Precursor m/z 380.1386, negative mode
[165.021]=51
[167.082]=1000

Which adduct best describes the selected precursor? [M+HCOO]-
Neutral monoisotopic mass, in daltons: 335.1401
Suggest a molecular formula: C17H22ClN3O2
Major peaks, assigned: 167.082 C8H11N2O2-
Proposed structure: NC(=O)NC1(C(=O)N2CCc3c(Cl)cccc3C2)CCCCC1
Instrument: Bruker timsTOF Pro 2
CE: 60 eV
Collision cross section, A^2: 185.8
